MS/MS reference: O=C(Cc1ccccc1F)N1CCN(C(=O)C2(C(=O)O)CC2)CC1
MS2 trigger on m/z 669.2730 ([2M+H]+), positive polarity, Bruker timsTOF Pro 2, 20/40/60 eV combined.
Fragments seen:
87.093:50 113.022:50 136.075:21 163.086:28 181.098:143 199.109:331 223.123:93 335.140:999
